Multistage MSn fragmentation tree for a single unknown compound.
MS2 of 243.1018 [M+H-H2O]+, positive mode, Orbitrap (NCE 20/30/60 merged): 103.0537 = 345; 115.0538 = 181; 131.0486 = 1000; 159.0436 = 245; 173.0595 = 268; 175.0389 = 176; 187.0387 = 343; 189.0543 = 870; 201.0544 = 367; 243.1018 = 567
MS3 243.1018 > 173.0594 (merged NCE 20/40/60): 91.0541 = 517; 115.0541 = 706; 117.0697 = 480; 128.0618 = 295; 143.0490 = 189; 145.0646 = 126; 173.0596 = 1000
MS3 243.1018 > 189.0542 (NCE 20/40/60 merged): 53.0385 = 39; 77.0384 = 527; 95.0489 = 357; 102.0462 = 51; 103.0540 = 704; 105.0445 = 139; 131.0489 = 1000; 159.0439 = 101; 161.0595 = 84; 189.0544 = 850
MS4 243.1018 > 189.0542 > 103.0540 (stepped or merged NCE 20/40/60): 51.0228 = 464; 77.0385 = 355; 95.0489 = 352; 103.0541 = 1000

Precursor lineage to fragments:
C15H15O3+ -(C4H6O)-> C11H9O2+
C15H15O3+ -(C4H6)-> C11H9O3+ -(C3H2O3)-> C8H7+
Formula: C15H16O4. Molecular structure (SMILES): c1cc2ccc(OC)c(CC3OC3(C)C)c2oc1=O. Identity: Meranzin.
